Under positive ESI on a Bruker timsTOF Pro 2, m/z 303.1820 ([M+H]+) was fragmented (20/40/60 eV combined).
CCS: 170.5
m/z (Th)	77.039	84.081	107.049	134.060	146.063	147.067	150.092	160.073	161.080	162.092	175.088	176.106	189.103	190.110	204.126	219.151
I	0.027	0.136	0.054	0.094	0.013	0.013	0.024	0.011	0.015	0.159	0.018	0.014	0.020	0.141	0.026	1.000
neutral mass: 302.1743
precursor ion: C16H23N4O2+
fragments: 219.151 C13H19N2O+; 190.110 C11H14N2O+; 162.092 C10H12NO+; 134.060 C8H8NO+; 107.049 C7H7O+; 84.081 C5H10N+
diagnostic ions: 77.039 = phenyl
formula: C16H22N4O2
rdbe: 8
groups: methoxy, tertiary amine, aniline nitrogen, benzene ring, piperazine
smiles: COc1cccc(N2CCN(C(C)c3nnc(C)o3)CC2)c1
name: 1-(3-methoxyphenyl)-4-[1-(5-methyl-1,3,4-oxadiazol-2-yl)ethyl]piperazine
